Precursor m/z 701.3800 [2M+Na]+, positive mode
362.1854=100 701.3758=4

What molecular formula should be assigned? C20H25N3O2
Parent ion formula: C40H50N6NaO4+
Instrument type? Bruker timsTOF Pro 2
Which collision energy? 20 eV
Collision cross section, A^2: 268.8
